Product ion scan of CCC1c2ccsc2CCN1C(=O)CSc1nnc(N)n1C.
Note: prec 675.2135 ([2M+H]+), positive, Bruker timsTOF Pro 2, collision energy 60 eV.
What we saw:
ABUNDANT: 171.0340 | LESS ABUNDANT: 129.0229 / 151.0586
